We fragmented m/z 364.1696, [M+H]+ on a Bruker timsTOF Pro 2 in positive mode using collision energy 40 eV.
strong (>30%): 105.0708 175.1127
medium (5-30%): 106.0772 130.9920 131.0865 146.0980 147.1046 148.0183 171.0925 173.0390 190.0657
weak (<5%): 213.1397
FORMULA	C18H25N3O3S
SMILES	Cc1ccc(C2OCCCC2NS(=O)(=O)c2cn(C(C)C)cn2)cc1
